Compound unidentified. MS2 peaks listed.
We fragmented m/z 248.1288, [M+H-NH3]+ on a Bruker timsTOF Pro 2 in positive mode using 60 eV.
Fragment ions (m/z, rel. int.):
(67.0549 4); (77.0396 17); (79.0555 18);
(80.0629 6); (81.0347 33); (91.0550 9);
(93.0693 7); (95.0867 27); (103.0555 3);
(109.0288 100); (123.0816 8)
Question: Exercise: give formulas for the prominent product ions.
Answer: 123.0816 C8H11O+, 109.0288 C6H5O2+, 95.0867 C7H11+, 93.0693 C7H9+, 91.0550 C7H7+, 81.0347 C5H5O+, 79.0555 C6H7+, 77.0396 C6H5+
Question: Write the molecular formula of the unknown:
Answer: C14H20N2O3
Question: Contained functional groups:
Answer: amide; furan
Question: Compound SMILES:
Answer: Cc1cc(C(=O)NC2(CC(N)=O)CCCCC2)co1
